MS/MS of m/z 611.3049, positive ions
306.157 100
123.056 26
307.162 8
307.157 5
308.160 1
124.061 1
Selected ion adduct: [2M+H]+
Exact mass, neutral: 305.1488
Elemental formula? C14H19N5O3
What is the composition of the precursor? C28H39N10O6+
Best-matching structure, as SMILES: CCn1cc(C(=O)N2CCOC(C)C2c2nc(C)no2)cn1
Instrument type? Bruker timsTOF Pro 2
CE: 20 eV
CCS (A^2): 241.2
